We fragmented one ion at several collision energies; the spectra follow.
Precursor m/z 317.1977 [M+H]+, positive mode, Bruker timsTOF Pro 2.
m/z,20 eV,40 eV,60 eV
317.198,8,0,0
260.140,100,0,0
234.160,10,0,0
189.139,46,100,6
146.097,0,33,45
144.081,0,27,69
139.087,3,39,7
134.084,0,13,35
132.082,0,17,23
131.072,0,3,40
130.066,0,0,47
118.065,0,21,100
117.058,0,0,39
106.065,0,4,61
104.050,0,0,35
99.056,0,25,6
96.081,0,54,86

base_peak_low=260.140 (C14H18N3O2+); base_peak_high=118.065 (C8H8N+)
- Neutral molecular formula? C17H24N4O2
- Which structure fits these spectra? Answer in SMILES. C1C(Nc2ccccc2)CCN1C(C)C(=O)NC(=O)NC1CC1
